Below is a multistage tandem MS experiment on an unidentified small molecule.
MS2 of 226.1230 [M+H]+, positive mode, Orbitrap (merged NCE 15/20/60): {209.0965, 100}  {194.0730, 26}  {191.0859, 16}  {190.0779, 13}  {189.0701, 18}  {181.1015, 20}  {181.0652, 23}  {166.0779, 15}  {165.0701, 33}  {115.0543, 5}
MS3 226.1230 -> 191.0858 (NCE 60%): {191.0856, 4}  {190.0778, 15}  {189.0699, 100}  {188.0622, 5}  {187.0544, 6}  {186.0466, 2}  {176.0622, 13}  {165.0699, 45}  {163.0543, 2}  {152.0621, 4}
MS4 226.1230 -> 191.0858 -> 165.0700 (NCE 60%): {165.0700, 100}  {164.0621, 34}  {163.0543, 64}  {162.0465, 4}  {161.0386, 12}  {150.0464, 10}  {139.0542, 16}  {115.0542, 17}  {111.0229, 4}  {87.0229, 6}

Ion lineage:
C15H16NO+ -(H5NO)-> C15H11+ -(C2H2)-> C13H9+
1. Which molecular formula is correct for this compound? C15H15NO
2. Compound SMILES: c1(C2CC2N)ccc(-c2cccc(O)c2)cc1
3. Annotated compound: OG-L002
